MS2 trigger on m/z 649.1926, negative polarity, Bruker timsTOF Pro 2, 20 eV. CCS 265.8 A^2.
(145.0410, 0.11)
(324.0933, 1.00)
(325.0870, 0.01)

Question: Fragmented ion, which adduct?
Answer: [2M-H]-
Question: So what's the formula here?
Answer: C16H15N5OS
Question: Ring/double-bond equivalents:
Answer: 12
Question: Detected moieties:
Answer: benzene ring; thiophene; imidazole; pyrimidine
Question: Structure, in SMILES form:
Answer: CCc1nc(NCc2ccc3[nH]c(=O)[nH]c3c2)c2ccsc2n1
